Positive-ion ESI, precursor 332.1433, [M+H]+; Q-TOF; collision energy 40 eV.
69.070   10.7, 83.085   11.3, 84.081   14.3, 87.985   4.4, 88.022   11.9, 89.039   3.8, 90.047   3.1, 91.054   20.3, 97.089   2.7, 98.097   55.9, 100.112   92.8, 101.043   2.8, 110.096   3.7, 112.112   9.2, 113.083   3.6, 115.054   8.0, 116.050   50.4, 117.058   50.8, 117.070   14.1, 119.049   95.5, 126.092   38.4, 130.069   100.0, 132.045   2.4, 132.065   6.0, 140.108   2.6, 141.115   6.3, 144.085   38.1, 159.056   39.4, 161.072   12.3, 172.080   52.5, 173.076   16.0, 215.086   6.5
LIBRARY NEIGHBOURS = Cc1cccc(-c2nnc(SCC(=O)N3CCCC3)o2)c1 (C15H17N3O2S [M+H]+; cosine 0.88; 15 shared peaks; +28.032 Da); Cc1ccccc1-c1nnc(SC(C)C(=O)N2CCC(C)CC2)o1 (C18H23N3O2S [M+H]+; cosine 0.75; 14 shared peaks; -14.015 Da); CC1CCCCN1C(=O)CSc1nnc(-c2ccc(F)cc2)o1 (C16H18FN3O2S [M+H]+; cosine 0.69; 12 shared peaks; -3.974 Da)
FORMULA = C17H21N3O2S
DIAGNOSTIC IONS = 84.081 = tetrahydropyridinium (piperidine type)
SMILES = Cc1ccccc1-c1nnc(SCC(=O)N2CCC(C)CC2)o1
